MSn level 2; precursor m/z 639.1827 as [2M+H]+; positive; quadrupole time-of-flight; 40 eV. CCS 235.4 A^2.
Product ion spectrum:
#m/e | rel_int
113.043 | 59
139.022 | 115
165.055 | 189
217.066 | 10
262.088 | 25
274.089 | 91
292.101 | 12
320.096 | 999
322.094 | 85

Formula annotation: C16H17NO4S. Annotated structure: Cc1scc(C(=O)NCc2cccc(OCC(=O)O)c2)c1C.
